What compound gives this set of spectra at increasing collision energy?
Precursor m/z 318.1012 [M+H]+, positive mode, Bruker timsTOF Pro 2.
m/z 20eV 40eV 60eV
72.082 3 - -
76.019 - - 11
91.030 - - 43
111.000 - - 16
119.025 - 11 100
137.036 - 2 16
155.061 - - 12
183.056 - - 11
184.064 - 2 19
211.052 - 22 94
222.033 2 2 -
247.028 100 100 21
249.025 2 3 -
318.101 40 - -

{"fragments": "247.028 C12H8ClN2O2+, 183.056 C11H7N2O+, 111.000 C6H4Cl+, 91.030 C5H3N2+, 76.019 C5H2N+", "formula": "C16H16ClN3O2", "smiles": "O=C(Nc1ccnc(Oc2ccccc2Cl)c1)N1CCCC1"}
